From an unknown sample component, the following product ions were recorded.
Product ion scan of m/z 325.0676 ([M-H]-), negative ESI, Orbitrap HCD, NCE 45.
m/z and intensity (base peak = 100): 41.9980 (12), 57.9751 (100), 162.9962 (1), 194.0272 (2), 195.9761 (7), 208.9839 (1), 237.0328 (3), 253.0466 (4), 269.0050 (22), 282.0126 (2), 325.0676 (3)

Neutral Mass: 326.0759
Precursor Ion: C14H17N2O3S2-
Fragments: 269.0050 C10H9N2O3S2-; 195.9761 C7H4N2OS2-; 41.9980 CNO-
Neutral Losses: C4H8 (butene) to 269.0050
Diagnostic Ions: 41.9980 = cyanate
Formula: C14H18N2O3S2
Rdbe: 7
Groups: ester; thioether; thiophene; pyrimidine
Smiles: CCOC(=O)c1sc2nc(SCCCC)[nH]c(=O)c2c1C
